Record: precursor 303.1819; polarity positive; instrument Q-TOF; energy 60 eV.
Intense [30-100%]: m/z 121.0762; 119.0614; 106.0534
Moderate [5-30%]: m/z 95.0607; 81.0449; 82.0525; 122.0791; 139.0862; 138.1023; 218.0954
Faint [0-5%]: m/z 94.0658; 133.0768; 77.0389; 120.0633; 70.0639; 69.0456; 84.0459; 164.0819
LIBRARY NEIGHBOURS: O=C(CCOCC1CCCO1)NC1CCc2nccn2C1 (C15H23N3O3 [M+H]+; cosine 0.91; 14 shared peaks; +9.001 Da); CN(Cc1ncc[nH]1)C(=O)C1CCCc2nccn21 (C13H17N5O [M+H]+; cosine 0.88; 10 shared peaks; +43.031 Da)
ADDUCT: [M+H]+
FORMULA: C16H22N4O2
FRAGMENTS: 139.0862 C7H11N2O+, 138.1023 C7H12N3+, 121.0762 C7H9N2+, 119.0614 C7H7N2+, 106.0534 C6H6N2+, 95.0607 C5H7N2+, 82.0525 C4H6N2+, 81.0449 C4H5N2+
GROUPS: amide, lactam, imidazole
SMILES: O=C(NC1CCc2nccn2C1)C1CC(=O)N(CC2CC2)C1
